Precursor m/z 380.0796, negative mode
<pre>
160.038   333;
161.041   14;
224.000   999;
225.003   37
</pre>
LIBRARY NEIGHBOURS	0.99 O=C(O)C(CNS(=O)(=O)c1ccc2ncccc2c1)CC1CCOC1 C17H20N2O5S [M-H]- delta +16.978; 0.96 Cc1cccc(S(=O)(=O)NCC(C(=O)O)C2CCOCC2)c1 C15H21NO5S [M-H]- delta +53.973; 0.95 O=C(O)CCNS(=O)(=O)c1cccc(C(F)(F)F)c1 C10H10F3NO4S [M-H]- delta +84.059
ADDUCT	[M-H]-
NEUTRAL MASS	381.0858
CANDIDATE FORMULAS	C15H18F3NO5S (+2.9 ppm), C13H20F5NO2S2 (+3.4 ppm), C15H13F2N5O5 (-4.2 ppm), C18H15N5O3S (-7.0 ppm); 146 CHNOPSFCl formulas within 10 ppm
FORMULA	C15H18F3NO5S
RDBE	6
SMILES	c1c(C(F)(F)F)cccc1S(=O)(=O)NCC(C(=O)O)C1CCOCC1
INSTRUMENT	Bruker timsTOF Pro 2
COLLISION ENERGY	40 eV
CCS	180.9
